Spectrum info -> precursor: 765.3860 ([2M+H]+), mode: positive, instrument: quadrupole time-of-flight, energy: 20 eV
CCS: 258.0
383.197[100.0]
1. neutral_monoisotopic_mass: 382.1893
2. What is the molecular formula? C22H26N2O4
3. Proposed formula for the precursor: C44H53N4O8+
4. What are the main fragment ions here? 383.197 C22H27N2O4+
